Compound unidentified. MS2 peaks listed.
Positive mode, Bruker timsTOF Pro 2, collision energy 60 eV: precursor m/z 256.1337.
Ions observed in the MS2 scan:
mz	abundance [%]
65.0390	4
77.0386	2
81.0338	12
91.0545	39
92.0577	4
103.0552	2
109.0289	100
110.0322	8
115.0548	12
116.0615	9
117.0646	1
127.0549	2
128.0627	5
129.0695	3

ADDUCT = [M+H]+
PRECURSOR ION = C16H18NO2+
FRAGMENTS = 128.0627 C10H8+; 116.0615 C9H8+; 115.0548 C9H7+; 109.0289 C6H5O2+; 91.0545 C7H7+; 81.0338 C5H5O+; 65.0390 C5H5+
FORMULA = C16H17NO2
SMILES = Cc1ccoc1C(=O)NCC1(c2ccccc2)CC1
